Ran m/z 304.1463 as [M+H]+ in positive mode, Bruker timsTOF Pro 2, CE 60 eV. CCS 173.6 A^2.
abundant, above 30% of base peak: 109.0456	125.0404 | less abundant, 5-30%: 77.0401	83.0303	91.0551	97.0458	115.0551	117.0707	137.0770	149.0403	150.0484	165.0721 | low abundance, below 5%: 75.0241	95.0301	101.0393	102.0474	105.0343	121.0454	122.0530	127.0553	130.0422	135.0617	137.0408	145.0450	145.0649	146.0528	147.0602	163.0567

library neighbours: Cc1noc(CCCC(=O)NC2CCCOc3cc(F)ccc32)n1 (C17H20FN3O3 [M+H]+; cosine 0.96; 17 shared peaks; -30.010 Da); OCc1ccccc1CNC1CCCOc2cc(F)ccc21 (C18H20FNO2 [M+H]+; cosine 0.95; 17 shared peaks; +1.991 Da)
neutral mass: 303.1383
candidate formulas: C16H18FN3O2 (+2.4 ppm), C14H23FNO3P (-3.1 ppm), C11H16F3N7 (-9.6 ppm); 27 CHNOPSFCl formulas within 10 ppm
formula: C16H18FN3O2
fragments: 165.0721 C10H10FO+; 149.0403 C9H6FO+; 137.0770 C9H10F+; 127.0553 C7H8FO+; 125.0404 C7H6FO+; 109.0456 C7H6F+; 97.0458 C6H6F+; 83.0303 C5H4F+
diagnostic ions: 109.0456 = fluorobenzyl
smiles: O=C(CCn1cccn1)NC1CCCOc2cc(F)ccc21
